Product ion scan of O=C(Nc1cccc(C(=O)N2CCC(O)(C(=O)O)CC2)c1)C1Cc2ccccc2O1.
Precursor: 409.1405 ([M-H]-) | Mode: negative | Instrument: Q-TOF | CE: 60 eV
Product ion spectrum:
       m/z   height %
---------------------
   69.0345          2
   92.0514         18
  117.0340          5
  119.0511         33
  135.0568        100
  147.0567         14
  175.0500          3
  201.1030          4
Ion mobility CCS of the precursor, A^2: 194.2
